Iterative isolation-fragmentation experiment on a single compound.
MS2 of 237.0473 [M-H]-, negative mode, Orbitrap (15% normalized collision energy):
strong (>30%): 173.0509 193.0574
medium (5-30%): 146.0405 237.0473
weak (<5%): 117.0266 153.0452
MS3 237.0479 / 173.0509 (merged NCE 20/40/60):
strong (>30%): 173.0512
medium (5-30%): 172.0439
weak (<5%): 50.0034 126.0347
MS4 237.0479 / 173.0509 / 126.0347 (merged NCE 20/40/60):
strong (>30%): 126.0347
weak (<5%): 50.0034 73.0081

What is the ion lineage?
C11H7F2N2O2-, minus CHFO2 gives C10H6FN2-, minus CH2FN gives C9H4N-
Which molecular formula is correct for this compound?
C11H8F2N2O2
Structure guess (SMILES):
c1(C(F)F)c(C(=O)O)cnn1-c1ccccc1
